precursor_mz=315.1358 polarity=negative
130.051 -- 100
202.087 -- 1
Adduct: [M-H]-
Candidate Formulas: C9H22ClFN6O3 (+1.5 ppm), C17H20N2O4 (+2.4 ppm), C9H24N4O6S (+4.5 ppm), C8H19F3N8S (+8.0 ppm), C10H25FN4O2S2 (+8.8 ppm); 46 CHNOPSFCl formulas within 10 ppm
Formula: C17H20N2O4
Fragments: 130.051 C5H8NO3-
Smiles: Cn1cc(CCC(=O)N2CCOC(C(=O)O)C2)c2ccccc21
Instrument: Bruker timsTOF Pro 2
Collision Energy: 40 eV
Ccs: 173.8
